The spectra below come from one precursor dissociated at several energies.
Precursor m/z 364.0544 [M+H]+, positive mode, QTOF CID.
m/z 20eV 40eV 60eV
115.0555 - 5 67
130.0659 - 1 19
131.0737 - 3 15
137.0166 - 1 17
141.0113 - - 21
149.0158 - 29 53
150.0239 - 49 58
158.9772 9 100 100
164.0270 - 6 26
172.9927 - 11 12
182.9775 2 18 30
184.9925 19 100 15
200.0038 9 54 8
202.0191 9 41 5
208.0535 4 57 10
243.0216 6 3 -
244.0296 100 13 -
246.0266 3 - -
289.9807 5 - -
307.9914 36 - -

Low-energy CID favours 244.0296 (C11H12Cl2NO+), whereas high-energy CID favours 158.9772 (C7H5Cl2+).
FRAGMENTS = 307.9914 C11H12Cl2NO3S+; 244.0296 C11H12Cl2NO+; 208.0535 C11H11ClNO+; 202.0191 C9H10Cl2N+; 200.0038 C9H8Cl2N+; 184.9925 C9H7Cl2+; 182.9775 C9H5Cl2+; 172.9927 C8H7Cl2+
FORMULA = C15H19Cl2NO3S
SMILES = CC(C)(C)S(=O)(=O)CC(=O)NC1CC1c1ccc(Cl)cc1Cl
NAME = N-[(1R,2S)-2-(2,4-dichlorophenyl)cyclopropyl]-2-(2-methylpropane-2-sulfonyl)acetamide
